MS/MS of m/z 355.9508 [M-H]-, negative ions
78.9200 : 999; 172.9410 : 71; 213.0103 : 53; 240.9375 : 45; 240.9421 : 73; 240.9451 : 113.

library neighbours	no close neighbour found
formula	C12H9BrFN3O2S
fragments	172.9410 C6H3BrF-, 78.9200 Br-
diagnostic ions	78.9200 = bromide
smiles	c1(C(=O)Nc2nc(CC(N)=O)cs2)cc(Br)ccc1F
instrument	Bruker timsTOF Pro 2
collision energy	60 eV
ccs	171.6
